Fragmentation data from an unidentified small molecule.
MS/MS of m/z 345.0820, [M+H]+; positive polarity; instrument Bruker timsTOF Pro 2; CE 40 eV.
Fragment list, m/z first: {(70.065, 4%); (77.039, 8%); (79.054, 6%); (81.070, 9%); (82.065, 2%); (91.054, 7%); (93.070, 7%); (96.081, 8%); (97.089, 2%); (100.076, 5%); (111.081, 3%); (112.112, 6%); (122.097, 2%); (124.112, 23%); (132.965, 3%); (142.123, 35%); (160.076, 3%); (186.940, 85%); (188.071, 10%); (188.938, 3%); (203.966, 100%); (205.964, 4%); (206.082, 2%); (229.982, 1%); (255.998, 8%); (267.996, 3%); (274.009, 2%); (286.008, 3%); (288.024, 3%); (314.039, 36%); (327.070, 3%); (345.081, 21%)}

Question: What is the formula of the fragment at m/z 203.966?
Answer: C6H7BrNO2+
Question: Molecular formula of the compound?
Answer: C14H21BrN2O3
Question: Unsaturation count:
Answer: 5
Question: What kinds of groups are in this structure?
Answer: amide, alcohol, tertiary amine, piperidine, furan, aryl bromide
Question: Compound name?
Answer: 5-bromo-N-[4-(2-hydroxyethyl)-1-methylpiperidin-4-yl]-4-methylfuran-2-carboxamide
Question: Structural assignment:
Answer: O=C(NC1(CCO)CCN(C)CC1)c1cc(C)c(Br)o1
